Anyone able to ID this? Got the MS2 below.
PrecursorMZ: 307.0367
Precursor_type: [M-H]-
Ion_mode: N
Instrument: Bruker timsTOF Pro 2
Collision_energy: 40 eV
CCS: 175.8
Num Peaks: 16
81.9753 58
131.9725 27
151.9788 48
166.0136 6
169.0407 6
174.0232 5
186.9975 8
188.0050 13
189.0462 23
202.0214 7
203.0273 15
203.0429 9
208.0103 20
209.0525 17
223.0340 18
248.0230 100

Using [M-H]-, the arithmetic 307.0367 + 1.0073 gives 308.0440 Da for M.
Exam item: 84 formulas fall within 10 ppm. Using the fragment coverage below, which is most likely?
C9H13F5N2S2 -0.2 ppm, 92%
C11H11F3N2O3S -0.9 ppm, 94%
C6H12ClF3N6OS +1.9 ppm, 93%
C14H13FN2OS2 -4.4 ppm, 94%
C8H12F4N2O4S -4.6 ppm, 92%
The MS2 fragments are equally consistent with C11H11F3N2O3S and with C14H13FN2OS2; C11H11F3N2O3S is the formula (-0.9 ppm, RDBE 6).
Main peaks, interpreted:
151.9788 C4HF3NS-, loss of C7H9NO3
131.9725 C4F2NS-, loss of C7H10FNO3
81.9753 C3NS-, loss of C8H10F3NO3
The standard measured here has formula C11H11F3N2O3S and structure CN(Cc1nc(C(F)(F)F)cs1)C(=O)C1(C(=O)O)CC1.
